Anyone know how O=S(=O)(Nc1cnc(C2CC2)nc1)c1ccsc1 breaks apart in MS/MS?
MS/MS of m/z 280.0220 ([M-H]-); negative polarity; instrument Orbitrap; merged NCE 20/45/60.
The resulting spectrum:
82.9955 | 8.8 "C4H3S-"
134.0718 | 3.9 "C7H8N3-"
146.9573 | 3.3 "C4H3O2S2-"
158.0716 | 3.3
170.0717 | 2.0
172.0873 | 5.7
182.0716 | 12.9
184.0872 | 9.9
214.0438 | 2.8
215.0515 | 4.1
216.0593 | 6.5
280.0211 | 100.0 "C11H10N3O2S2-"
